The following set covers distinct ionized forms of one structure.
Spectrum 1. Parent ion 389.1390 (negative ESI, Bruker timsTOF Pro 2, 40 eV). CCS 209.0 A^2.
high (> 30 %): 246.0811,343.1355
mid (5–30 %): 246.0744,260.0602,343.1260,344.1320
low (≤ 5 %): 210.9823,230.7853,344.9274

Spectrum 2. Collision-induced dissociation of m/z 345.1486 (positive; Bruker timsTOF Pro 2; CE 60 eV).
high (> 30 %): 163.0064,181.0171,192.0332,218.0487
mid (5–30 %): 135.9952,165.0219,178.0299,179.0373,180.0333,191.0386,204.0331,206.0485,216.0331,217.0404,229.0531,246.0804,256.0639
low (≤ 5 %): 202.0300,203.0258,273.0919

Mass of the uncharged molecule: 344.1408 from 389.1390 as [M+HCOO]-; 344.1413 from 345.1486 as [M+H]+.
1. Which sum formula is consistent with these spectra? C18H21ClN4O
2. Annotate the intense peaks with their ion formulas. from the [M+HCOO]- precursor, 343.1355 C18H20ClN4O-, 260.0602 C13H11ClN3O-, 246.0811 C13H13ClN3-
3. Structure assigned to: 1-(6-chloro-1,8-naphthyridin-2-yl)-N-(cyclopropylmethyl)piperidine-3-carboxamide
4. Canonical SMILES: O=C(NCC1CC1)C1CCCN(c2ccc3cc(Cl)cnc3n2)C1
